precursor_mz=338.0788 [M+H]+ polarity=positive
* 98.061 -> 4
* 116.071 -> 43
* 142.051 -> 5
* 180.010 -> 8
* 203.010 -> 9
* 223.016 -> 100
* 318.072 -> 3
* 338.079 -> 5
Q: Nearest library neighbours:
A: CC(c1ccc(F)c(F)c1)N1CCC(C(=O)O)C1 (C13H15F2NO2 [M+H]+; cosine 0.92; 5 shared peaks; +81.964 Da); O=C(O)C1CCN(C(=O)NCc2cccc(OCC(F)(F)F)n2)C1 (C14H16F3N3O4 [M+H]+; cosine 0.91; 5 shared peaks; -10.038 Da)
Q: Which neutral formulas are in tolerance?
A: C9H15F4N3O4S (-1.2 ppm), C12H14F3N3O3S (+2.2 ppm), C9H13ClFN7O4 (+4.1 ppm); 95 CHNOPSFCl formulas within 10 ppm
Q: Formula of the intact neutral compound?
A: C12H14F3N3O3S
Q: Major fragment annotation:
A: 318.072 C12H14F2N3O3S+, 223.016 C7H6F3N2OS+, 142.051 C6H8NO3+, 116.071 C5H10NO2+, 98.061 C5H8NO+
Q: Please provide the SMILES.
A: Cc1csc(C(NC(=O)N2CCC(C(=O)O)C2)C(F)(F)F)n1
Q: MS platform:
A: Bruker timsTOF Pro 2
Q: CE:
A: 20 eV
Q: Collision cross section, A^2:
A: 166.6
